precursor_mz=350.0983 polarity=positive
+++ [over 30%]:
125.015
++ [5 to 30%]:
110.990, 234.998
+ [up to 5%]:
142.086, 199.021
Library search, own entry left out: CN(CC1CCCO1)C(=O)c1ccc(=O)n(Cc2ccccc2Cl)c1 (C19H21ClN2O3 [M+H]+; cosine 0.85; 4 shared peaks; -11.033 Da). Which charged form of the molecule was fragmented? [M+H]+. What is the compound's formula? C18H20ClNO2S. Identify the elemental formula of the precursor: C18H21ClNO2S+. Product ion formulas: 142.086 C7H12NO2+, 125.015 C7H6Cl+, 110.990 C5H3OS+. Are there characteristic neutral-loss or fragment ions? 125.015 = chlorobenzyl. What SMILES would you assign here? O=C(c1ccsc1)N1CCC(COCc2ccc(Cl)cc2)CC1. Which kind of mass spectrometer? Orbitrap ID-X. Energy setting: NCE 30%.
